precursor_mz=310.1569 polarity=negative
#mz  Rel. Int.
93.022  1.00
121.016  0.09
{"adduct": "[M-H]-", "candidate_formulas": "C13H24F3N3S (-0.4 ppm), C18H21N3O2 (+2.6 ppm), C8H22FN9OS (-3.3 ppm), C10H25N5O4S (+4.7 ppm); 25 CHNOPSFCl formulas within 10 ppm", "formula": "C18H21N3O2", "smiles": "O=C(NC(CN1CCCC1)c1ccccc1)c1cccnc1O", "name": "2-hydroxy-N-[1-phenyl-2-(pyrrolidin-1-yl)ethyl]pyridine-3-carboxamide", "instrument": "Bruker timsTOF Pro 2", "collision_energy": "60 eV", "ccs": "263.7"}
